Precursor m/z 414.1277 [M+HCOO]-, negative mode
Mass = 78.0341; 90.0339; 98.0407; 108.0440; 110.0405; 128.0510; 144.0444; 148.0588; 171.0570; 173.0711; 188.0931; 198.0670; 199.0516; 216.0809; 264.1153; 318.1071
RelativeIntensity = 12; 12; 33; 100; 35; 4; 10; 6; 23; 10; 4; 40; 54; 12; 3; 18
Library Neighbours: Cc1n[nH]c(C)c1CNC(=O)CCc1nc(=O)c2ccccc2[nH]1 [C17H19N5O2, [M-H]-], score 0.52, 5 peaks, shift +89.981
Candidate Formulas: C17H18F3N3O3 (-1.4 ppm), C10H23F4N5OS2 (+4.0 ppm), C12H22ClF2N7S (-5.2 ppm), C14H22ClF2N3O4 (+7.6 ppm), C19H19N3O5 (-8.1 ppm); 96 CHNOPSFCl formulas within 10 ppm
Formula: C17H18F3N3O3
Fragments: 199.0516 C11H7N2O2-, 198.0670 C11H8N3O-, 171.0570 C7H8FN2O2-, 108.0440 C6H6NO-, 78.0341 C5H4N-
Groups: alcohol, urea, benzene ring, pyrrolidine, trifluoromethyl
Smiles: O=C(NCc1coc(-c2ccccc2)n1)N1CC(CO)C(C(F)(F)F)C1
Instrument: Bruker timsTOF Pro 2
Collision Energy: 40 eV
Ccs: 196.0
